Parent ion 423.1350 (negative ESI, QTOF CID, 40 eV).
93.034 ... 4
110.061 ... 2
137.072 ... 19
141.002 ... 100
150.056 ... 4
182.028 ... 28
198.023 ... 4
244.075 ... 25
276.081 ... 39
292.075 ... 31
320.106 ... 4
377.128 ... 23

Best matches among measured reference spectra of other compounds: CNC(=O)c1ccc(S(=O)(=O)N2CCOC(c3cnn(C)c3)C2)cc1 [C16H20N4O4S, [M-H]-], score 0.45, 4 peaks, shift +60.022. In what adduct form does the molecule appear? [M+HCOO]-. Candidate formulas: C14H23FN4O5S (-1.4 ppm), C17H22N4O4S (+1.6 ppm), C13H29F2N2O2PS2 (-2.2 ppm), C13H21F2N6O3P (-3.4 ppm); 122 CHNOPSFCl formulas within 10 ppm. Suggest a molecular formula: C17H22N4O4S. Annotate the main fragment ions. 292.075 C13H14N3O3S-; 276.081 C13H14N3O2S-; 244.075 C9H14N3O3S-; 182.028 C8H8NO2S-; 141.002 C6H5O2S-. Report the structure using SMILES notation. S(=O)(=O)(c1ccc(C(=O)NC)cc1)N1CCOC(c2cnn(CC)c2)C1. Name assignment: 4-{[2-(1-ethyl-1H-pyrazol-4-yl)morpholin-4-yl]sulfonyl}-N-methylbenzamide.
